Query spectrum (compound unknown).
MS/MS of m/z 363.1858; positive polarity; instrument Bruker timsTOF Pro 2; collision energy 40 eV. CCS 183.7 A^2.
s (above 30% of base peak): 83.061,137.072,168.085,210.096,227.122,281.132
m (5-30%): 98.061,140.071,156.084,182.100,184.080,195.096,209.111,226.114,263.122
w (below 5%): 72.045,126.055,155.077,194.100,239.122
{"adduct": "[M+H]+", "precursor_ion": "C18H27N4O2S+", "formula": "C18H26N4O2S", "smiles": "Cc1cnn(CCC(=O)N2CCOC(c3nc(C(C)(C)C)cs3)C2)c1"}
